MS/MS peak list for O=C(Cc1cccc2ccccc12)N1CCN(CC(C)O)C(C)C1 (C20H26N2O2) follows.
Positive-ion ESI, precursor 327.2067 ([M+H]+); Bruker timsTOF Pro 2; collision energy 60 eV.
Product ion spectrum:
{"mass_to_charge": [141.071, 115.055, 84.081, 102.092],
 "intensity": [1000, 240, 61, 36],
 "ion": ["C11H9+", "", "C5H10N+", "C5H12NO+"]}
Ion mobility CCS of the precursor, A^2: 175.2
